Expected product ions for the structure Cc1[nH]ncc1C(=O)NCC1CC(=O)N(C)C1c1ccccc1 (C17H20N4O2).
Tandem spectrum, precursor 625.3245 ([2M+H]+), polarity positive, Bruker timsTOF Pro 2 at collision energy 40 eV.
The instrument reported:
313.166:1.00;205.134:0.17;188.109:0.07;176.106:0.32;138.069:0.02;109.040:0.95;83.061:0.02
